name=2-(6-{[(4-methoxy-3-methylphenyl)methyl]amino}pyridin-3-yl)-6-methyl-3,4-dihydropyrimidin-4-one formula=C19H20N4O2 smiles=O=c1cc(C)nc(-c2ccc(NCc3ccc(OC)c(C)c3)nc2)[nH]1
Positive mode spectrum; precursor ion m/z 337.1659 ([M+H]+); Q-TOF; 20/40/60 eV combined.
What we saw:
91.055 11.9 | 119.050 2.6 | 120.057 4.5 | 135.081 100.0 | 215.093 15.5 | 337.166 14.9
